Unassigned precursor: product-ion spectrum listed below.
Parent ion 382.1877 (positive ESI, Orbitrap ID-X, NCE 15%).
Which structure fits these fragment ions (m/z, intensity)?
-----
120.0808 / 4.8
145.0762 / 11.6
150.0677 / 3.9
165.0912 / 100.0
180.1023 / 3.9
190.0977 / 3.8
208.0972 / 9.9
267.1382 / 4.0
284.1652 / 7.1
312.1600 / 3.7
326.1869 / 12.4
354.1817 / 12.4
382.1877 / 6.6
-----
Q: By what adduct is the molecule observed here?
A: [M+H]+
Q: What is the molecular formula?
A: C20H23N5O3
Q: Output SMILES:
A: COc1ccc(CCNC(=O)C(Cc2ccccc2)n2cnnn2)cc1OC
